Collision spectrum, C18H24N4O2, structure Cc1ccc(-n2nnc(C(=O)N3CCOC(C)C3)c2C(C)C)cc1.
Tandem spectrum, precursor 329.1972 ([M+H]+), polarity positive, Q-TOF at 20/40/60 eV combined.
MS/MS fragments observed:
mid (5-30%) | 102.091; 128.070; 130.065; 156.081; 156.102; 158.061; 202.122; 228.113; 230.141
high (>30%) | 91.054; 118.065; 157.089; 160.113; 172.112; 200.107; 329.197
